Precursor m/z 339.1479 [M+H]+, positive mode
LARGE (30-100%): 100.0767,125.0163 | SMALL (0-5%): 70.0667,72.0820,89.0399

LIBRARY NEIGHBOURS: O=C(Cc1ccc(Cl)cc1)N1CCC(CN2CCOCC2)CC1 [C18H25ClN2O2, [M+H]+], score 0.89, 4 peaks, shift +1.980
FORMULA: C17H23ClN2O3
GROUPS: amide, tertiary amine, benzene ring, morpholine, aryl chloride
SMILES: O=C(CN1CCOCC1)NC1(Cc2ccc(Cl)cc2)CCOC1
NAME: N-{3-[(4-chlorophenyl)methyl]oxolan-3-yl}-2-(morpholin-4-yl)acetamide
INSTRUMENT: Bruker timsTOF Pro 2
COLLISION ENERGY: 60 eV
CCS: 178.8
